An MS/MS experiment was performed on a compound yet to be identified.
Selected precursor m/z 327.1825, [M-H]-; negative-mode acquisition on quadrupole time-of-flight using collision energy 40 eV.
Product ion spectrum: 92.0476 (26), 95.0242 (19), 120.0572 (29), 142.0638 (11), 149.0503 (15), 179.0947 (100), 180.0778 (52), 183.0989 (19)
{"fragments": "180.0778 C8H10N3O2-; 179.0947 C8H11N4O-; 120.0572 C6H6N3-", "formula": "C18H24N4O2", "smiles": "COCCc1cc(NC(=O)N2CC(C)C2c2ccccc2)n(C)n1", "name": "N-[3-(2-methoxyethyl)-1-methyl-1H-pyrazol-5-yl]-3-methyl-2-phenylazetidine-1-carboxamide"}
